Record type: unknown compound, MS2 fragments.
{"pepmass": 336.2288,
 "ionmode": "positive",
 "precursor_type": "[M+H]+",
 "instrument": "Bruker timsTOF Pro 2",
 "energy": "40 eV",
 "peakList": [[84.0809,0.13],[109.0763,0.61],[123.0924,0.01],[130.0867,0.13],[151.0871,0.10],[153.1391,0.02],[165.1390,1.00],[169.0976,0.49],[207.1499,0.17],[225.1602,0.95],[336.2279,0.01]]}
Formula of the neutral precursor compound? C18H29N3O3. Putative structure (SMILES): Cc1nn(CC(C)C)c(C)c1CCC(=O)N1CCCCC1C(=O)O.
